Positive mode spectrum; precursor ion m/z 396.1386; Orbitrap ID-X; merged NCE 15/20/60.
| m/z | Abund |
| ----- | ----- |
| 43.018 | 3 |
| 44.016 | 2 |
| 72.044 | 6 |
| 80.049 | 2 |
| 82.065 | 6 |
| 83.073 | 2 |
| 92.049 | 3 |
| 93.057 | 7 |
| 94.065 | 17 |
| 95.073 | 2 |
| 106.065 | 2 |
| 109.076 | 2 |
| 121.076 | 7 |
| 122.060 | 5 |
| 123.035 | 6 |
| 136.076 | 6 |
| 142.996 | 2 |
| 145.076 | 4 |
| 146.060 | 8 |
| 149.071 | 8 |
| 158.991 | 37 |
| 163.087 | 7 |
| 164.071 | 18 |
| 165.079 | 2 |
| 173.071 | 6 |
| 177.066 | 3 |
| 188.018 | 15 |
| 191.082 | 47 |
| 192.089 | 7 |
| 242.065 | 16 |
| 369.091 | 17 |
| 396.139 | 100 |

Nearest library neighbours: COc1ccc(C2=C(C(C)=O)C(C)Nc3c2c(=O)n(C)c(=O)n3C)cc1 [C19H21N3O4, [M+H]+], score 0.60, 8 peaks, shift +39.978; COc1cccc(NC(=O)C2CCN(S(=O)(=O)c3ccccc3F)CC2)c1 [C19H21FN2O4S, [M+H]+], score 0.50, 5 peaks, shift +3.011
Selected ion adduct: [M+H]+
Formulas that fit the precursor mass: C18H22FN3O4S (-0.5 ppm), C29H17NO (+0.8 ppm), C11H22N7O7P (-1.3 ppm), C13H29Cl2FN3O3P (+1.4 ppm), C16H22ClN7OS (+4.6 ppm); 69 CHNOPSFCl formulas within 5 ppm
What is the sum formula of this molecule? C18H22FN3O4S
Major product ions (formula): 242.065 C11H13FNO2S+, 191.082 C10H11N2O2+, 164.071 C9H10NO2+, 158.991 C6H4FO2S+, 94.065 C6H8N+
m/z 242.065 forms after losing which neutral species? C7H10N2O2
What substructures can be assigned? amide; sulfonamide; benzene ring; piperidine; aryl fluoride
Name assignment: 2-[1-(2-FLUOROBENZENESULFONYL)PIPERIDIN-4-YL]-N,N,5-TRIMETHYL-1,3-OXAZOLE-4-CARBOXAMIDE
Structural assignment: Cc1oc(C2CCN(S(=O)(=O)c3ccccc3F)CC2)nc1C(=O)N(C)C
